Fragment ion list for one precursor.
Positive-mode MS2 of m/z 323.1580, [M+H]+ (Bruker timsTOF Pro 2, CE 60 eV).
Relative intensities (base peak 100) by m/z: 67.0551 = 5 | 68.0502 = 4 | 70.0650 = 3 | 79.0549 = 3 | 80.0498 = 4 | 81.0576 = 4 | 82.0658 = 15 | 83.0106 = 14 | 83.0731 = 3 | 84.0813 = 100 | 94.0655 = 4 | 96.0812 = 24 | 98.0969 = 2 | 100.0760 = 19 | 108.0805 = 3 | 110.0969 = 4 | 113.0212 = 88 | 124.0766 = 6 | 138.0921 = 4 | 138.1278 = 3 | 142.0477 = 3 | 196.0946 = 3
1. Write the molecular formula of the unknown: C14H21F3N2O3
2. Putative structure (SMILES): O=C(COCC(F)(F)F)N1CCCC(N2CCCCC2=O)C1
